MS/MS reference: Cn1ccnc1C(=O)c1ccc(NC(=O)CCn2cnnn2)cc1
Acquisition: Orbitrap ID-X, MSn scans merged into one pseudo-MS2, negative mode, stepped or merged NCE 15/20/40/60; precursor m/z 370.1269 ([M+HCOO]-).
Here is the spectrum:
{(42.0095 3), (65.0145 4) C3HN2-, (69.0204 65) CHN4-, (81.0458 19) C4H5N2-, (184.0516 3) C10H6N3O-, (185.0594 6) C10H7N3O-, (200.0828 100) C11H10N3O-, (296.1149 14), (324.1211 59) C15H14N7O2-}
